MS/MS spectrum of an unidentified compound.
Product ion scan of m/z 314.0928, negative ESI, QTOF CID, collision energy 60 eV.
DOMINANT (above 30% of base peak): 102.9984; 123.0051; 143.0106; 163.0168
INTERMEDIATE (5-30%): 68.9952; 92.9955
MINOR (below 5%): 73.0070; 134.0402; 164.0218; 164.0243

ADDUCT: [M-H]-
FORMULA: C14H13F4N3O
SMILES: c1(C)c(C)nn(C)c1NC(=O)c1ccc(F)cc1C(F)(F)F
NAME: 4-fluoro-2-(trifluoromethyl)-N-(1,3,4-trimethyl-1H-pyrazol-5-yl)benzamide
